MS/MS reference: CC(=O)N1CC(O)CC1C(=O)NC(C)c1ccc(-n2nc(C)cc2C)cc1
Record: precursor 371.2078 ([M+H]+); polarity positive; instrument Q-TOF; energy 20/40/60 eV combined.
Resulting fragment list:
over 30%	199.124 [C13H15N2+]
5 to 30%	143.074 [C10H9N+]; 159.093 [C10H11N2+]; 371.209 [C20H27N4O3+]
up to 5%	158.096 [C11H12N+]; 184.100 [C12H12N2+]
CCS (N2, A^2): 181.8
